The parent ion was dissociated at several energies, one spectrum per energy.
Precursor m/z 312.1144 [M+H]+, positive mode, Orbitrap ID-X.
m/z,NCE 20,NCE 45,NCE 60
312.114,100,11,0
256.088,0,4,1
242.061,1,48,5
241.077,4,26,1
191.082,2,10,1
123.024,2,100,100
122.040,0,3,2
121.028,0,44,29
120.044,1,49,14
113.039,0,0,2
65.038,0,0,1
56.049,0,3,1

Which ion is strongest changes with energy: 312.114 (C17H15FN3O2+) at the low end, 123.024 (C7H4FO+) at the high end.
fragments	123.024 C7H4FO+; 120.044 C7H6NO+
formula	C17H14FN3O2
smiles	CCc1nnc(-c2ccc(NC(=O)c3ccc(F)cc3)cc2)o1
